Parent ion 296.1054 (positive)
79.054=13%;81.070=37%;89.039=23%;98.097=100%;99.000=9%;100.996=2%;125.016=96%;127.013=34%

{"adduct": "[M+H]+", "neutral_mass": "295.0975", "formula": "C15H18ClNO3", "fragments": "125.016 C7H6Cl+; 98.097 C6H12N+; 89.039 C7H5+; 81.070 C6H9+; 79.054 C6H7+", "groups": "carboxylic acid, amide, benzene ring, aryl chloride", "smiles": "O=C(Cc1ccc(Cl)cc1)NC1(C(=O)O)CCCCC1", "instrument": "Bruker timsTOF Pro 2", "collision_energy": "60 eV", "ccs": "163.2"}
